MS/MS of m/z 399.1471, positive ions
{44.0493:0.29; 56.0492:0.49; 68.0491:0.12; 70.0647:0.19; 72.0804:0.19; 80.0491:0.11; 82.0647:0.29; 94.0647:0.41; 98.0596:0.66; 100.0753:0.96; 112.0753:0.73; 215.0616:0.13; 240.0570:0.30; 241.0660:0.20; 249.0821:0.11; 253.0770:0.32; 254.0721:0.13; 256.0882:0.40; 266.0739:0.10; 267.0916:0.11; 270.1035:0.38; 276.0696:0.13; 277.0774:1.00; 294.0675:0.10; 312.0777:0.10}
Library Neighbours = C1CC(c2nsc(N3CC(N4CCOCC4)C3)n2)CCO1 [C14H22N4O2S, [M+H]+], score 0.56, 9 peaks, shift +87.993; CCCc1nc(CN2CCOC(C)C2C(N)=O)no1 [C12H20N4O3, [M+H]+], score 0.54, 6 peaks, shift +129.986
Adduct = [M+H]+
Formula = C20H19FN4O4
Name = Finafloxacin
Smiles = N#Cc1c(N2CC3NCCOC3C2)c(F)cc2c(=O)c(C(=O)O)cn(C3CC3)c12
Instrument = Orbitrap ID-X
Collision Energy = NCE 45%
